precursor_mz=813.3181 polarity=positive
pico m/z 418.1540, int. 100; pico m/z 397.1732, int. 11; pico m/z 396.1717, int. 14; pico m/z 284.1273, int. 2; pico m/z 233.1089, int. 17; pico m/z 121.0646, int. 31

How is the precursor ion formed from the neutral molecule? [2M+Na]+
How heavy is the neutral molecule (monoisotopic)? 395.1645
Proposed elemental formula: C22H22FN3O3
Fragment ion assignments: 418.1540 C22H22FN3NaO3+; 233.1089 C13H14FN2O+; 121.0646 C8H9O+
Proposed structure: COc1ccccc1CNC(=O)C1CCOC1c1cnn(-c2ccccc2F)c1
Best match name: (2S,3S)-2-[1-(2-fluorophenyl)-1H-pyrazol-4-yl]-N-[(2-methoxyphenyl)methyl]oxolane-3-carboxamide
MS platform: Bruker timsTOF Pro 2
Collision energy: 60 eV
CCS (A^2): 279.9
